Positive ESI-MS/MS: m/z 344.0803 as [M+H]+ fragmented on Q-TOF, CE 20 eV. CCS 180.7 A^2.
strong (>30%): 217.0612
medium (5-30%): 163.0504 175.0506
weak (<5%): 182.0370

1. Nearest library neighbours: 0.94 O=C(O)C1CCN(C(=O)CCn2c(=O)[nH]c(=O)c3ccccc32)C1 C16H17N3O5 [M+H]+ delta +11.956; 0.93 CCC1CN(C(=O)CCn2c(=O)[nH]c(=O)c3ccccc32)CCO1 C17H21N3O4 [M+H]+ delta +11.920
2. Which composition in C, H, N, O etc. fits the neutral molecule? C17H14ClN3O3
3. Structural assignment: O=C(CCn1[nH]c(=O)c2ccccc2c1=O)Nc1cccc(Cl)c1
4. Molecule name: N-(3-chlorophenyl)-3-(1,4-dioxo-1,2,3,4-tetrahydrophthalazin-2-yl)propanamide
